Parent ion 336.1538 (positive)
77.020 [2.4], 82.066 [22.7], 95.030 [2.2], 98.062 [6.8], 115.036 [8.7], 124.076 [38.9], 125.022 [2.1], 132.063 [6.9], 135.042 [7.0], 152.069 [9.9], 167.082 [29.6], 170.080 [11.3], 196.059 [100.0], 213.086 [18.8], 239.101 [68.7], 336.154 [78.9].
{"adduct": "[M+H]+", "formula": "C14H20F3N3O3", "fragments": "239.101 C9H14F3N2O2+, 213.086 C7H12F3N2O2+, 196.059 C7H9F3NO2+, 170.080 C6H11F3NO+, 82.066 C5H8N+", "smiles": "Cc1noc(C)c1C(C)NC(=O)N1CCC(O)(C(F)(F)F)CC1", "instrument": "Bruker timsTOF Pro 2", "collision_energy": "stepped 20/40/60 eV", "ccs": "176.6"}
